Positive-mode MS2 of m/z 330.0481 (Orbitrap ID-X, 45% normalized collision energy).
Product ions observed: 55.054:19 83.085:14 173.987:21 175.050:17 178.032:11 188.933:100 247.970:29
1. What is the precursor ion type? [M+H]+
2. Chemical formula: C15H17Cl2NOS
3. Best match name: 3-cyclohexyl-2-(2,3-dichlorophenyl)-1,3-thiazolidin-4-one
4. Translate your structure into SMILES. O=C1CSC(c2cccc(Cl)c2Cl)N1C1CCCCC1
